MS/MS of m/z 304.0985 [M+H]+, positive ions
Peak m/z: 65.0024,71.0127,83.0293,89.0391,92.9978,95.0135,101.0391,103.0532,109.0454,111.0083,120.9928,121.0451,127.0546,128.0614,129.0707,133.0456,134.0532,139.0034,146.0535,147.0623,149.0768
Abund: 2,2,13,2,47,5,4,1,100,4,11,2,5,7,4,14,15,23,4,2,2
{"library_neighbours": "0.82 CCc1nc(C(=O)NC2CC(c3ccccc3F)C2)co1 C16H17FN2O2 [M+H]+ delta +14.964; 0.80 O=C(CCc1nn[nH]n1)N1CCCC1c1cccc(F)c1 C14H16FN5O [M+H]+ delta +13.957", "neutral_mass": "303.0907", "formula": "C16H14FNO4", "groups": "carboxylic acid; amide; benzene ring; furan; aryl fluoride", "smiles": "O=C(O)c1coc(C(=O)NCC2(c3ccccc3F)CC2)c1", "name": "5-({[1-(2-fluorophenyl)cyclopropyl]methyl}carbamoyl)furan-3-carboxylic acid", "instrument": "Bruker timsTOF Pro 2", "collision_energy": "60 eV", "ccs": "168.8"}
